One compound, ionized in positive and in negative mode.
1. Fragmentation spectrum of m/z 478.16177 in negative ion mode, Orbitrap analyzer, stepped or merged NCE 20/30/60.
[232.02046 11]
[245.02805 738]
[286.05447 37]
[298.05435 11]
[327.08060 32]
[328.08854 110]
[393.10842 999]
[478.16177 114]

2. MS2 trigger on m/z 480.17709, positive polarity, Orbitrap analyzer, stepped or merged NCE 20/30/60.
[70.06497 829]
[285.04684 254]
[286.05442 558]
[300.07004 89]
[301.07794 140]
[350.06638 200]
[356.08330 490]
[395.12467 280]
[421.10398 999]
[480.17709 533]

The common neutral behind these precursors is 479.1690 from 478.16177 as [M-H]-; 479.1698 from 480.17709 as [M+H]+.
- Give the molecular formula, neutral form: C23H25ClF3N5O
- Assigned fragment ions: from the [M+H]+ precursor, 421.10398 C20H17ClF3N4O+; 395.12467 C19H19ClF3N4+; 350.06638 C17H12ClF3N3+; 286.05442 C15H10ClFN3+; 70.06497 C4H8N+
- Which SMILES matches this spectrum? CC(C)NC(=O)N1CCC(N=C2Nc3cc(F)ccc3N(CC(F)F)c3ccc(Cl)cc32)C1
- What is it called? NVS-PAK1-1
